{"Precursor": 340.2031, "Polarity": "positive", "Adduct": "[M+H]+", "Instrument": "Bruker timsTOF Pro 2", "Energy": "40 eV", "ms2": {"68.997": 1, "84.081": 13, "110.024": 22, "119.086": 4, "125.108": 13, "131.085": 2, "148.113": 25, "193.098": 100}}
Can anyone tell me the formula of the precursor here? C20H26N3O2+
What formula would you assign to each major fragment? 193.098 C10H13N2O2+; 148.113 C10H14N+; 125.108 C7H13N2+; 119.086 C9H11+
Which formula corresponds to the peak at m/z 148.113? C10H14N+
Neutral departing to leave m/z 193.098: C10H13N
Best-fit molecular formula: C20H25N3O2
Annotation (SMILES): Cc1nc(C(C)(C)C)[nH]c(=O)c1C(=O)N1CCc2ccccc2CC1
